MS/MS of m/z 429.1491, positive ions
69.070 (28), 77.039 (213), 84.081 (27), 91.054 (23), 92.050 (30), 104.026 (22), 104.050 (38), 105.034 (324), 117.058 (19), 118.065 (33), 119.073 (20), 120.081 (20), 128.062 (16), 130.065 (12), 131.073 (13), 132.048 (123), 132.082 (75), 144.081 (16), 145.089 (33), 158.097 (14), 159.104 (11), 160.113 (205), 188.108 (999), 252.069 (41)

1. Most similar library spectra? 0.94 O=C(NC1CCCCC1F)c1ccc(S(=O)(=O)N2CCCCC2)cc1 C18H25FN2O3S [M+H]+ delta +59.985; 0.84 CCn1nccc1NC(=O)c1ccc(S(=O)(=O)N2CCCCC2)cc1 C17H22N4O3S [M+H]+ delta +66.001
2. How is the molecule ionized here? [M+H]+
3. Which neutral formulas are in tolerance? C22H24N2O5S (+2.9 ppm), C18H28F3O4PS (+4.7 ppm), C18H26FN4O3PS (-6.8 ppm), C18H18ClFN10 (+7.0 ppm), C22H21FN2O6 (+8.1 ppm); 226 CHNOPSFCl formulas within 10 ppm
4. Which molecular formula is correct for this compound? C22H24N2O5S
5. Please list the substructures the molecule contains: ester; amide; sulfonamide; benzene ring; piperidine
6. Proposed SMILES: O=C(OCC(=O)N1CCc2ccccc21)c1ccc(S(=O)(=O)N2CCCCC2)cc1
7. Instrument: Bruker timsTOF Pro 2
8. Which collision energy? 60 eV
9. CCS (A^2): 213.5
